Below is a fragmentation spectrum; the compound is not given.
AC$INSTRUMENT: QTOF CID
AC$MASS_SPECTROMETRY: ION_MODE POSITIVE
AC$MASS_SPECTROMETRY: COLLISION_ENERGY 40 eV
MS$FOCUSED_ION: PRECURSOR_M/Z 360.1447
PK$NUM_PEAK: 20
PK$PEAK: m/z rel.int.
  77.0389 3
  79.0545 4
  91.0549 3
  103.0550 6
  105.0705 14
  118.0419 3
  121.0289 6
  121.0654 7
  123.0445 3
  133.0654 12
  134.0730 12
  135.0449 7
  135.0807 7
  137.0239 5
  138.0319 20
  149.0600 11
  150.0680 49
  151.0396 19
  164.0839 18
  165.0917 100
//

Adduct [M+H]+ -> M = 360.1447 - 1.0073 = 359.1374 Da
Formula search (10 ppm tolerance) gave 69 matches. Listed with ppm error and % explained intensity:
C12H21N7O4S -0.4 ppm, 100%
C19H21NO6 +1.5 ppm, 100%
C16H22FNO7 -1.7 ppm, 100%
Tie-break: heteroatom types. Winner C19H21NO6 (+1.5 ppm, RDBE 10); runner-up C12H21N7O4S needs more element kinds.
Identify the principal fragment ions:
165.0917 C10H13O2+, loss of C9H9NO4
164.0839 C10H12O2+, loss of C9H10NO4
151.0396 C8H7O3+, loss of C11H15NO3
150.0680 C9H10O2+, loss of C10H12NO4
149.0600 C9H9O2+, loss of C10H13NO4
135.0807 C9H11O+, loss of C10H11NO5
134.0730 C9H10O+, loss of C10H12NO5
133.0654 C9H9O+, loss of C10H13NO5
105.0705 C8H9+, loss of C11H13NO6
Fragment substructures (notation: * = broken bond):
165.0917 *CCc1ccc(OC)c(OC)c1
164.0839 *CCc1ccc(OC)c(OC)c1
151.0396 *COc1ccc2c(c1)OCO2
150.0680 *Cc1ccc(OC)c(OC)c1
Result: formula C19H21NO6, SMILES COc1cc(CCNC(=O)COc2ccc3c(c2)OCO3)ccc1OC
